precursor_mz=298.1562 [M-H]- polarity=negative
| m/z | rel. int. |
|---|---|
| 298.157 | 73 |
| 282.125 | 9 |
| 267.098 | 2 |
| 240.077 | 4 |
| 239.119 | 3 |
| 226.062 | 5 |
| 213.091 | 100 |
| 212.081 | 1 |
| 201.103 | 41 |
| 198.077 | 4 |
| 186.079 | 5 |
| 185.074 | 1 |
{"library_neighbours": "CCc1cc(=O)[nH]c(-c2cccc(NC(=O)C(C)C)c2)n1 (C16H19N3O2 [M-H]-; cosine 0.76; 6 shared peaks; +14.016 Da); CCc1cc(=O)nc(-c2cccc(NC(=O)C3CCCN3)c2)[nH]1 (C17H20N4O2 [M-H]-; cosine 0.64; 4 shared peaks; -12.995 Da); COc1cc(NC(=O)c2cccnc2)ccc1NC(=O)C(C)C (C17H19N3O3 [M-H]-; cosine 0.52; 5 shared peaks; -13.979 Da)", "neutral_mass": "299.1634", "formula": "C17H21N3O2", "fragments": "282.125 C16H16N3O2-; 240.077 C13H10N3O2-; 226.062 C12H8N3O2-; 201.103 C12H13N2O-; 186.079 C11H10N2O-", "groups": "amide, benzene ring, pyrimidine", "smiles": "CCc1cc(=O)[nH]c(-c2cccc(NC(=O)C(C)(C)C)c2)n1", "name": "N-[3-(4-ethyl-6-oxo-1,6-dihydropyrimidin-2-yl)phenyl]-2,2-dimethylpropanamide", "instrument": "Bruker timsTOF Pro 2", "collision_energy": "40 eV", "ccs": "187.2"}
